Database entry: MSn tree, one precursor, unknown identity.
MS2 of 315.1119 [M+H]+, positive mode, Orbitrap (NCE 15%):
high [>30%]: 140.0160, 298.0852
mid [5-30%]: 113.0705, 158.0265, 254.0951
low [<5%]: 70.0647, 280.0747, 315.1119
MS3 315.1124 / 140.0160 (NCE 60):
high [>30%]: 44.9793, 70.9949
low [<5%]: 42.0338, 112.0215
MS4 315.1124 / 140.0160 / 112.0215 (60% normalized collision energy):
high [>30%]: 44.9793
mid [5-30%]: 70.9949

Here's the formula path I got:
C12H19N4O4S+, minus C6H13N3O3 gives C6H6NOS+, minus CO gives C5H6NS+
Formula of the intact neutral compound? C12H18N4O4S. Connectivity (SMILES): Cc1nc(C)c(C(=O)NC(CCCNC(N)=O)C(=O)O)s1.
